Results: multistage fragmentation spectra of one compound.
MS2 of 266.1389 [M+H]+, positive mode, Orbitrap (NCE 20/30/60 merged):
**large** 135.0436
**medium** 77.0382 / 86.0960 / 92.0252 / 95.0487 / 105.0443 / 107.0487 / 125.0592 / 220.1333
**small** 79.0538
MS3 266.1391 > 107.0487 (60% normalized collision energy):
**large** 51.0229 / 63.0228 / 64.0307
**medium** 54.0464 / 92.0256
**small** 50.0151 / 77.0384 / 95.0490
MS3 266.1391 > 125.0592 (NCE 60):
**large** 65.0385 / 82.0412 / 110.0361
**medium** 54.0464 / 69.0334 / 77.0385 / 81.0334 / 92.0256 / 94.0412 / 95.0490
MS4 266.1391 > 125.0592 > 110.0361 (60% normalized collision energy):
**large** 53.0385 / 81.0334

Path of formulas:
C14H20NO4+ -(C7H13NO3)-> C7H7O+
C14H20NO4+ -(C7H11NO2)-> C7H9O2+ -(CH3)-> C6H6O2+
{"formula": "C14H19NO4", "smiles": "COc1cccc(C(=O)NC(CC(C)C)C(=O)O)c1", "name": "N-(3-methoxybenzoyl)leucine"}
